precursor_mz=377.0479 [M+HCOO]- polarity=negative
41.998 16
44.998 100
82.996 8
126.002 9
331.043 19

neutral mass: 332.0499
candidate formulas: C15H13ClN4OS (-0.5 ppm), C10H18FO7PS (+0.6 ppm), C10H10F2N6O3S (-1.9 ppm), C11H11F2N4O4P (+3.3 ppm); 50 CHNOPSFCl formulas within 5 ppm
formula: C15H13ClN4OS
diagnostic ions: 41.998 = cyanate
smiles: O=C(NCc1cn(Cc2ccccc2Cl)nn1)c1cccs1
instrument: Orbitrap ID-X, MSn scans merged into one pseudo-MS2
collision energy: stepped or merged NCE 15/20/40/60
